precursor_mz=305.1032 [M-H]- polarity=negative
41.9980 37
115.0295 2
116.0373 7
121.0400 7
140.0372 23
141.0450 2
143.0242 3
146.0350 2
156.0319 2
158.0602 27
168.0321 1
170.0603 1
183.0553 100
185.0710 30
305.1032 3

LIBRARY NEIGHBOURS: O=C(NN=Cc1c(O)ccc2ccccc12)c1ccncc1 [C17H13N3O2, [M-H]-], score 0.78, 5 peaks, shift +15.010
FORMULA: C17H14N4O2
DIAGNOSTIC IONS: 41.9980 = cyanate
GROUPS: amide, ketone, benzene ring, pyridine, indole
SMILES: c1c(C(C)=O)ccc2[nH]cc(C=NNC(=O)c3ccncc3)c12
INSTRUMENT: Orbitrap ID-X
COLLISION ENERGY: NCE 45%
